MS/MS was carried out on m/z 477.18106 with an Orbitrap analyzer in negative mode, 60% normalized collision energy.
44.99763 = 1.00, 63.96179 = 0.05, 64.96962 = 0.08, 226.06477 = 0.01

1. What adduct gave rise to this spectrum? [M+HCOO]-
2. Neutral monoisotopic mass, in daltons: 432.1831
3. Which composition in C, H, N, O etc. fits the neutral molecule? C21H28N4O4S
4. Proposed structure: COc1ccc(CC(=O)NCCCS(=O)(=O)N2CCN(c3ccccn3)CC2)cc1
